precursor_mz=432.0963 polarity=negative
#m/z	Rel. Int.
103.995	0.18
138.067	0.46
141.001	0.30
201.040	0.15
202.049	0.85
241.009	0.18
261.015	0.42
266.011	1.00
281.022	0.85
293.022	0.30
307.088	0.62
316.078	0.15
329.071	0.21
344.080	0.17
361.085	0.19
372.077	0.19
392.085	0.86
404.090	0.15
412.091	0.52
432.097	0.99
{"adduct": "[M-H]-", "formula": "C16H18F3N5O4S", "neutral_losses": "FH (hydrogen fluoride) to 412.091", "smiles": "O=C(NCC(F)(F)F)c1cccc(S(=O)(=O)N2CCCC(c3nc(=O)[nH][nH]3)C2)c1", "instrument": "Bruker timsTOF Pro 2", "collision_energy": "40 eV", "ccs": "185.3"}
